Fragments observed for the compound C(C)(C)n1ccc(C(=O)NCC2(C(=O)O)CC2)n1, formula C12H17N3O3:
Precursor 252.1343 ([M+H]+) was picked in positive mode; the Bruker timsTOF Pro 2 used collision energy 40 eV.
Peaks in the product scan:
81.035 2 C5H5O+
94.041 9 C4H4N3+
95.025 100 C4H3N2O+
99.045 4 C5H7O2+
136.087 2 C7H10N3+
137.072 59 C7H9N2O+
CCS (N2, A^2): 159.1
